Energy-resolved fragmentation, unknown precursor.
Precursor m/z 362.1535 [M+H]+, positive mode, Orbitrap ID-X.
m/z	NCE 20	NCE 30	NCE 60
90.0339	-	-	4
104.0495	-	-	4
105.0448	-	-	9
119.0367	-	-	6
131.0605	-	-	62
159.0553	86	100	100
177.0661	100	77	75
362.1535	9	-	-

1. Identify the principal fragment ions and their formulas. 159.0553 C9H7N2O+; 131.0605 C8H7N2+
2. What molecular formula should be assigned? C18H23N3O3S
3. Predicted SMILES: Cc1nc(C(=O)N2CCS(=O)(=O)C3(CCCCC3)C2)c2ccccn12
